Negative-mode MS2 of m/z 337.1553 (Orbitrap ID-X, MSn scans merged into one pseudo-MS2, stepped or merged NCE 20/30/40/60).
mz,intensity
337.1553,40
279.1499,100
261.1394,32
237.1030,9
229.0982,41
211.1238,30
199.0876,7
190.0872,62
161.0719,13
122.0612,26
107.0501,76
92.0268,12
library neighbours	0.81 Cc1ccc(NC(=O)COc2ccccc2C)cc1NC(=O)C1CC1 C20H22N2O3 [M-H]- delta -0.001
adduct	[M-H]-
neutral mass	338.1630
candidate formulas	C10H20F2N8O3 (-0.2 ppm), C20H22N2O3 (-1.4 ppm), C15H25F3N2OS (-4.1 ppm); 22 CHNOPSFCl formulas within 5 ppm
formula	C20H22N2O3
fragments	279.1499 C18H19N2O-, 229.0982 C13H13N2O2-, 211.1238 C14H15N2-, 122.0612 C7H8NO-, 107.0501 C7H7O-
groups	amide, benzene ring
smiles	Cc1cccc(OCC(=O)Nc2cccc(NC(=O)C3CC3)c2C)c1
